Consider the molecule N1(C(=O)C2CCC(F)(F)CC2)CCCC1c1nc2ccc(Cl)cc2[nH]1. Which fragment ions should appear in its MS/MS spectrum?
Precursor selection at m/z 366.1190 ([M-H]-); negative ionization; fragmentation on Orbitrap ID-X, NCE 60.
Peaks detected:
{220.064, 1000 "C11H11ClN3-" | 151.006, 390 "C7H4ClN2-" | 191.037, 324 "C10H8ClN2-" | 192.033, 236 "C9H7ClN3-" | 165.022, 44 "C8H6ClN2-" | 155.061, 36 | 203.038, 29 "C11H8ClN2-" | 176.002, 23 "C8H3ClN3-"}
